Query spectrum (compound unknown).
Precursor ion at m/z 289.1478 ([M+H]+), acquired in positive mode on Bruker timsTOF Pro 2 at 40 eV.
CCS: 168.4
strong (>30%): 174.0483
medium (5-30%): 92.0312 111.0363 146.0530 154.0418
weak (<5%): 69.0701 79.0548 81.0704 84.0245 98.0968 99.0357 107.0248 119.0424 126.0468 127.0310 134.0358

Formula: C12H18F2N4O2
Smiles: CC(C)(O)C1CN(C(=O)Nc2cnn(CC(F)F)c2)C1
Name: N-[1-(2,2-difluoroethyl)-1H-pyrazol-4-yl]-3-(2-hydroxypropan-2-yl)azetidine-1-carboxamide
